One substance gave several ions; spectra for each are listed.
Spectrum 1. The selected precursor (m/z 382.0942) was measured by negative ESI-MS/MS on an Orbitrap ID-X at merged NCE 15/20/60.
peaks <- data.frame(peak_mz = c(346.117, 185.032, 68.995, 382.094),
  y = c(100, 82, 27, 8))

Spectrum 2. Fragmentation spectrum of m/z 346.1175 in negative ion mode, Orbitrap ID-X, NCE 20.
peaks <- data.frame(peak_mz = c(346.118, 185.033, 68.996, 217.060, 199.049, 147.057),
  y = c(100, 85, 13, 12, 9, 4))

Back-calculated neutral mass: 347.1248 from 382.0942 as [M+Cl]-; 347.1248 from 346.1175 as [M-H]-.
{"formula": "C18H16F3N3O", "fragments": "from the [M-H]- precursor, 199.049 C9H6F3N2-; 185.033 C8H4F3N2-; 68.996 CF3-", "smiles": "Cc1cc(C)cc(NC(=O)Cn2c(C(F)(F)F)nc3ccccc32)c1", "name": "N-(3,5-dimethylphenyl)-2-[2-(trifluoromethyl)-1H-benzimidazol-1-yl]acetamide"}
